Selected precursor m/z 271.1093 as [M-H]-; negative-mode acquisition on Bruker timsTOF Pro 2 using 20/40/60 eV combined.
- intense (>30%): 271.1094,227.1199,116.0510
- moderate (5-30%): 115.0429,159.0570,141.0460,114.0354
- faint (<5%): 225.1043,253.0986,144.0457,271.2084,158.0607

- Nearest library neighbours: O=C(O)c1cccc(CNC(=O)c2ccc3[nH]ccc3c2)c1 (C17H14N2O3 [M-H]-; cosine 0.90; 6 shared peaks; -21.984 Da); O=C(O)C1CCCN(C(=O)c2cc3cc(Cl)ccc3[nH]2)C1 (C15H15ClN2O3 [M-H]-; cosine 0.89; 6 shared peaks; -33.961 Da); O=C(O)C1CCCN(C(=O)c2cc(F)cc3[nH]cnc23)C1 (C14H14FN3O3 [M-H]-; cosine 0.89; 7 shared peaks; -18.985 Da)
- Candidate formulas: C15H16N2O3 (+1.8 ppm), C11H20F3O2P (+4.7 ppm), C8H21FN4OS2 (+9.2 ppm); 28 CHNOPSFCl formulas within 10 ppm
- Elemental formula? C15H16N2O3
- Substructures: carboxylic acid, amide, benzene ring, indole, piperidine
- Report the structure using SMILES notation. C(=O)(c1cccc2cc[nH]c12)N1CCC(C(=O)O)CC1
